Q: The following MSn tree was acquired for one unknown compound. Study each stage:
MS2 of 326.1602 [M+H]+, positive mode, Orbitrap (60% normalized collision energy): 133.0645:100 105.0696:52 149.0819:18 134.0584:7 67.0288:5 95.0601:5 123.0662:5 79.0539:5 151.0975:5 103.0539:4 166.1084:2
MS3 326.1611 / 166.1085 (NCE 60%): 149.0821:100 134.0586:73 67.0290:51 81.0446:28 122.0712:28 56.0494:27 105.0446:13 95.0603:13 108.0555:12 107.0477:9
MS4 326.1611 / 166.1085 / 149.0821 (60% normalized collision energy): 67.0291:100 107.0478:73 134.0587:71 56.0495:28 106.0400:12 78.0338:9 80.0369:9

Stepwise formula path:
C17H20N5O2+, minus C10H8O2 gives C7H12N5+, minus H3N gives C7H9N4+
{"formula": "C17H19N5O2", "smiles": "CCc1nn(C)c2n[nH]c(NC(=O)C3CCc4cccc(O)c43)c12", "name": "N-{4-ethyl-6-methyl-1H,6H-[1,2]diazolo[3,4-c]pyrazol-3-yl}-7-hydroxy-2,3-dihydro-1H-indene-1-carboxamide"}
